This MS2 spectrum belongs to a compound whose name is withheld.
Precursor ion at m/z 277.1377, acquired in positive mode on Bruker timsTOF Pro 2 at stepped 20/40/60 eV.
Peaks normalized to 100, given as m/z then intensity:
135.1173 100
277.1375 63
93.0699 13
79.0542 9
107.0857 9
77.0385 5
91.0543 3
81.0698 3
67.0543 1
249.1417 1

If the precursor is [M+H]+, then M = 277.1377 - 1.0073 = 276.1304 Da.
formula_candidates=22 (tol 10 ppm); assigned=C15H20N2OS; error=+2.9 ppm; rdbe=7
Peak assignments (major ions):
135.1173 C10H15+, loss of C5H6N2OS
107.0857 C8H11+, loss of C7H10N2OS
93.0699 C7H9+, loss of C8H12N2OS
81.0698 C6H9+, loss of C9H12N2OS
79.0542 C6H7+, loss of C9H14N2OS
Give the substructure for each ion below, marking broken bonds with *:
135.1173 *C12CC3CC(CC(C3)C1)C2
The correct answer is N-(5-methyl-1,3-thiazol-2-yl)adamantane-1-carboxamide, C15H20N2OS, SMILES Cc1cnc(NC(=O)C23CC4CC(CC(C4)C2)C3)s1.
